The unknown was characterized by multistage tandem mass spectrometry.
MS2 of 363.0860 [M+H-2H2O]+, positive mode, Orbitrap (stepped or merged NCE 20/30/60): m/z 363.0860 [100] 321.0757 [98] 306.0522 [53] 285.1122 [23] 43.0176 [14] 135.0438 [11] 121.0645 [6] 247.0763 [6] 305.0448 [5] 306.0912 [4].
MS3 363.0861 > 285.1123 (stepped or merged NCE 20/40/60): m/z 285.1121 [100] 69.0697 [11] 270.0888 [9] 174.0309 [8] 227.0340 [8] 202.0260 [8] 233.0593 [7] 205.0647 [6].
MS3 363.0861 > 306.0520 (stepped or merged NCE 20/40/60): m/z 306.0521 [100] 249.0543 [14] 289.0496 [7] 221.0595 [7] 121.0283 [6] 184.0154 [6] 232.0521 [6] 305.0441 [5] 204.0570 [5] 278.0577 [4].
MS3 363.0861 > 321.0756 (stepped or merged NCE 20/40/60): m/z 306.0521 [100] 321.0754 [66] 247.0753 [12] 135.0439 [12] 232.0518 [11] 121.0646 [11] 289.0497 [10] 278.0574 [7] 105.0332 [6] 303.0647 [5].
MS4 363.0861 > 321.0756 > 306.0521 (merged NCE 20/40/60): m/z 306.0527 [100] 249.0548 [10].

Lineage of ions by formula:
C21H15O6+ -(C3H5O)-> C18H10O5+
C21H15O6+ -(C2H2O)-> C19H13O5+ -(CH3)-> C18H10O5+
formula: C21H18O8
class: Benzenoids > Naphthacenes
smiles: COc1cccc2c1C(=O)c1c(O)c3c(c(O)c1C2=O)CC(O)(C(C)=O)CC3O
name: Daunomycinone
